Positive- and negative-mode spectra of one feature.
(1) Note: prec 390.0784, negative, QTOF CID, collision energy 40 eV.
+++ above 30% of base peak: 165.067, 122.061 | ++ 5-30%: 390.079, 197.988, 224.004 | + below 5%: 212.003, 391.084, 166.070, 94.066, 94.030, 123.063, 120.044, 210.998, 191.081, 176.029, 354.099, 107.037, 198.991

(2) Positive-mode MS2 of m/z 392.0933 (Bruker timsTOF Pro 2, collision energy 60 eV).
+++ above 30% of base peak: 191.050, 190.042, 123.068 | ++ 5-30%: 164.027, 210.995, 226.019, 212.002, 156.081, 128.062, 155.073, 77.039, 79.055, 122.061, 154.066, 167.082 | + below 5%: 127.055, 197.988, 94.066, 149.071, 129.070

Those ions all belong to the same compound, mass 391.0857 from 390.0784 as [M-H]-; 391.0860 from 392.0933 as [M+H]+.
Deduce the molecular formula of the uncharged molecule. C19H19Cl2N3O2. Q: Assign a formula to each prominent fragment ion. from the [M+H]+ precursor, 226.019 C11H10Cl2N+; 212.002 C10H8Cl2N+; 190.042 C11H9ClN+; 164.027 C9H7ClN+; 156.081 C11H10N+. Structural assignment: CCc1cc(C(=O)NCCc2c(C)[nH]c3c(Cl)ccc(Cl)c23)cc(=O)[nH]1.
